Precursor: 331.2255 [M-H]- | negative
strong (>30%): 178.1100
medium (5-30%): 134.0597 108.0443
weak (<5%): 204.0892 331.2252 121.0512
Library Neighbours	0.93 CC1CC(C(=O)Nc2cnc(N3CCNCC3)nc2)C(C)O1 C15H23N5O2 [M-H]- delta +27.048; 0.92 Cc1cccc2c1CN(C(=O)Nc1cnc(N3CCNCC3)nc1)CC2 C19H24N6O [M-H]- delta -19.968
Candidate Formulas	C17H28N6O (+1.0 ppm), C15H33N4O2P (-4.0 ppm), C16H32N2O5 (+5.0 ppm); 14 CHNOPSFCl formulas within 10 ppm
Formula	C17H28N6O
Fragments	178.1100 C8H12N5-, 134.0597 C8H8NO-, 108.0443 C6H6NO-
Groups	secondary amine; urea; piperazine; pyrimidine
Smiles	CC1(C)C(CNC(=O)Nc2cnc(N3CCNCC3)nc2)C1(C)C
Instrument	Bruker timsTOF Pro 2
Collision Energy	40 eV
Ccs	194.7
